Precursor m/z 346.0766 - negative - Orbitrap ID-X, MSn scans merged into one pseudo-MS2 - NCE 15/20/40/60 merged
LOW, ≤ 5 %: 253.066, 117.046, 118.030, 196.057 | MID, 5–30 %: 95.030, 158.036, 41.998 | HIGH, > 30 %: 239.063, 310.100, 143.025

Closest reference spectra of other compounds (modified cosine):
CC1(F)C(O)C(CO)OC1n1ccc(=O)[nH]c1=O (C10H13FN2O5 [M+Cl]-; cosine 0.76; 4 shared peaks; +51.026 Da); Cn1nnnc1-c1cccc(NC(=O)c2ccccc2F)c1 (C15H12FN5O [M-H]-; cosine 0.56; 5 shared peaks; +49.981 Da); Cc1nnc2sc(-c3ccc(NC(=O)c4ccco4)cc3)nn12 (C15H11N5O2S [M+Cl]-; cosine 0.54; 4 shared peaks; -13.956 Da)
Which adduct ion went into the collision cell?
[M+Cl]-
Predicted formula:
C17H14FN3O2
Which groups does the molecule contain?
amide; benzene ring; aryl fluoride
Translate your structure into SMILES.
n1nc(CC)oc1-c1ccc(NC(=O)c2ccc(F)cc2)cc1
